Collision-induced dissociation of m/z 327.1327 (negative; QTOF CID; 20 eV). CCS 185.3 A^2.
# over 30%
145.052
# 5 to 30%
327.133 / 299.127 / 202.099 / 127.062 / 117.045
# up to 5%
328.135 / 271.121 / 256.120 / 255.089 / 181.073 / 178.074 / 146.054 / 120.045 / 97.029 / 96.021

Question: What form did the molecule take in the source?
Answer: [M-H]-
Question: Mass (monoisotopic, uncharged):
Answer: 328.1396
Question: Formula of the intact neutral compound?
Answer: C14H16N8O2
Question: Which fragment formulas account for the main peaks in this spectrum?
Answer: 181.073 C7H9N4O2-, 145.052 C7H5N4-, 127.062 C4H7N4O-, 96.021 C3H2N3O-
Question: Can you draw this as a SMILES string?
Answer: c1(-c2ccccc2)nnn(C(C)C(=O)N(C)Cc2n[nH]c(=O)[nH]2)n1
